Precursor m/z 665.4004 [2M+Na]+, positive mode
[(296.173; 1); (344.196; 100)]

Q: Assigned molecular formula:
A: C17H27N3O3
Q: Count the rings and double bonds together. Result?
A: 6
Q: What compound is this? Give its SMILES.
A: CCn1ccnc1C1OCCC1C(=O)N(C)CC1(O)CCCC1
Q: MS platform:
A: Bruker timsTOF Pro 2
Q: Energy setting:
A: stepped 20/40/60 eV
Q: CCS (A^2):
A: 244.8
